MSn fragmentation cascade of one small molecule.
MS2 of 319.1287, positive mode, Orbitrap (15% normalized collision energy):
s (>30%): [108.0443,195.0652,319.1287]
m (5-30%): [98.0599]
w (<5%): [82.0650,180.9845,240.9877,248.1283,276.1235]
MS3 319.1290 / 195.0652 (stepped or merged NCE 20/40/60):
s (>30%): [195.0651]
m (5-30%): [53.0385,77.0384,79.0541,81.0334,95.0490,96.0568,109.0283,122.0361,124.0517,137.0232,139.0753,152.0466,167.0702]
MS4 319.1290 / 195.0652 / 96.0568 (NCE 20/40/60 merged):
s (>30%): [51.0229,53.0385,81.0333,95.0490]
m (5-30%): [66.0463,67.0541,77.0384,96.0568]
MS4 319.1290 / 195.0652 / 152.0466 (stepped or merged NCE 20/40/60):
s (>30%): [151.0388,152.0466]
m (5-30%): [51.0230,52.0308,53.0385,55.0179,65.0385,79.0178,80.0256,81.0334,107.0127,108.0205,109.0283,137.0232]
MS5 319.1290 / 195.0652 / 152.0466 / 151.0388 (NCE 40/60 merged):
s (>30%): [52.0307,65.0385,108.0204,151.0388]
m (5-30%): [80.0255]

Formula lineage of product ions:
C16H19N2O5+, minus C6H8N2O gives C10H11O4+, minus C2H3O gives C8H8O3+, minus H gives C8H7O3+
By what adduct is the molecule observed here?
[M+H]+
Assigned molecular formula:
C16H18N2O5
Predicted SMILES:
O(C)c1cc(C(=O)Nc2onc3c2CCC3)cc(OC)c1OC
